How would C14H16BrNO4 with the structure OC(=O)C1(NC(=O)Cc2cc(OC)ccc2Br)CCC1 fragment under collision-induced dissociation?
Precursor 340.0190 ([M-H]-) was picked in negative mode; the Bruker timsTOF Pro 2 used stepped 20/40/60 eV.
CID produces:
+ <5%: m/z 78.9182 [Br-]
++ 5-30%: m/z 86.0238 [C3H4NO2-],96.0444 [C5H6NO-],340.0184 [C14H15BrNO4-]
+++ >30%: m/z 114.0558 [C5H8NO2-]
Ion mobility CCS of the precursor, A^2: 180.4
